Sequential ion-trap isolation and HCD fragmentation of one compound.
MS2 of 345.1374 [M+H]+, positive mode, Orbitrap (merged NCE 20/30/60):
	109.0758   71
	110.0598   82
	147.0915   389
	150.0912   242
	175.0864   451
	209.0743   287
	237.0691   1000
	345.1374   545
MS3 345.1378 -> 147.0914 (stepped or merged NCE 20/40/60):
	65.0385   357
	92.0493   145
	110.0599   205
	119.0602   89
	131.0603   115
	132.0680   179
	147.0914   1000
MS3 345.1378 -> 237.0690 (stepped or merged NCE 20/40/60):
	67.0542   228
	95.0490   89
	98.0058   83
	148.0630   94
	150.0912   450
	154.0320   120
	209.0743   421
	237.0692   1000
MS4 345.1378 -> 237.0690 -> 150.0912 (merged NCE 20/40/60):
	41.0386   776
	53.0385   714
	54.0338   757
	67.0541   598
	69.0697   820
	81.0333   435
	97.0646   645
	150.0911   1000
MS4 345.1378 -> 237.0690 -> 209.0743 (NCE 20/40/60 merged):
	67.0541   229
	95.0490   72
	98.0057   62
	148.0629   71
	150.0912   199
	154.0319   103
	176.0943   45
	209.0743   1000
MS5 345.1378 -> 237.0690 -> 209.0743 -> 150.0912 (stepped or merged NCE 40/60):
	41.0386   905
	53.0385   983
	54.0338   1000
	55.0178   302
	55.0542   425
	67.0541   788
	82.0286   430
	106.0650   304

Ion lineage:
C17H21N4O2S+ -(C8H10N2O2S)-> C9H11N2+
C17H21N4O2S+ -(C6H8N2)-> C11H13N2O2S+ -(CO)-> C10H13N2OS+ -(CHNS)-> C9H12NO+
Which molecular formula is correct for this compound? C17H20N4O2S. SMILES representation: c12nc(C(C)C)cc(=O)n1C(CC(=O)Nc1ncccc1C)CS2.
